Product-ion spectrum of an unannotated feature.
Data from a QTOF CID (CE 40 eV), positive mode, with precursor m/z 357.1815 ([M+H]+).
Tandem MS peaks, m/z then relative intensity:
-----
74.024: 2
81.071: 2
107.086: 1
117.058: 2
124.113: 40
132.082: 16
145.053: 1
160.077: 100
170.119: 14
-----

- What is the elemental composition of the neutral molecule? C20H24N2O4
- Annotated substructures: carboxylic acid; amide; lactam; benzene ring; pyrrolidine
- Name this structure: 1-(1-methyl-2-oxo-1,2,3,4-tetrahydroquinoline-4-carbonyl)-octahydro-1H-indole-2-carboxylic acid
- Best-matching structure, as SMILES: CN1C(=O)CC(C(=O)N2C(C(=O)O)CC3CCCCC32)c2ccccc21
